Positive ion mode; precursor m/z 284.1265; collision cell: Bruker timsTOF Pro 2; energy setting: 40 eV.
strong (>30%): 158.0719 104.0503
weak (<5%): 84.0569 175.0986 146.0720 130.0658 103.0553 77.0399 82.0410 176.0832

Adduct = [M+H]+
Formula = C13H13N7O
Precursor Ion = C13H14N7O+
Fragments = 175.0986 C9H11N4+, 158.0719 C9H8N3+, 84.0569 C3H6N3+
Smiles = O=C(NCc1nc(-c2ccccc2)n[nH]1)Nc1cn[nH]c1
